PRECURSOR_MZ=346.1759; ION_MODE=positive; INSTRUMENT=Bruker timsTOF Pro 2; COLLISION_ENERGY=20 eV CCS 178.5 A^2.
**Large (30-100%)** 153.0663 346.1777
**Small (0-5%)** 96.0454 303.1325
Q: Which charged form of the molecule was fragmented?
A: [M+H]+
Q: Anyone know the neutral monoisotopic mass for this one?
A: 345.1689
Q: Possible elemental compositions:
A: C18H23N3O4 (-0.7 ppm), C15H27ClF3NO2 (+1.1 ppm), C14H30F2NO2PS (-4.8 ppm), C11H28N3O7P (+6.2 ppm); 49 CHNOPSFCl formulas within 10 ppm
Q: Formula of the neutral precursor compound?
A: C18H23N3O4
Q: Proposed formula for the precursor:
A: C18H24N3O4+
Q: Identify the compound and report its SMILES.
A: COc1cccc(C2CN(Cc3cn(C)c(=O)n(C)c3=O)CCO2)c1
